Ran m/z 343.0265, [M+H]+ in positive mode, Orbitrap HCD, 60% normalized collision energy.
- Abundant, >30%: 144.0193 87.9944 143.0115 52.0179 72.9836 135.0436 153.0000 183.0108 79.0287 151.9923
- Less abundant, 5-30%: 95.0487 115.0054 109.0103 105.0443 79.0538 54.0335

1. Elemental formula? C12H11ClN4O4S
2. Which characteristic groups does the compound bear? ester; methoxy; aniline nitrogen; sulfonamide; benzene ring; aryl chloride
3. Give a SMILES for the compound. O=S(=O)(NNc1ccc(Cl)nn1)c1ccccc1C(=O)OC
